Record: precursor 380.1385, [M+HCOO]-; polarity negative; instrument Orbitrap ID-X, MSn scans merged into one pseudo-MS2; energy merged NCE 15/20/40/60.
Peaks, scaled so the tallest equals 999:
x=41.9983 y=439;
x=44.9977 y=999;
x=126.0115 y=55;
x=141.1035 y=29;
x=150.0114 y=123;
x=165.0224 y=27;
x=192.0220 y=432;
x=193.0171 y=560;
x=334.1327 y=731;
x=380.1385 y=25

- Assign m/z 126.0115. C6H5ClN-
- Name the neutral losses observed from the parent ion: CH2O2 (formic acid from the adduct) to 334.1327
- Are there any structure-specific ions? 41.9983 = cyanate
- What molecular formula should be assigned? C17H22ClN3O2
- Can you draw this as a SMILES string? N1(c2ccc(Cl)cc2)CC(NC(=O)N2CCCC(C)C2)CC1=O
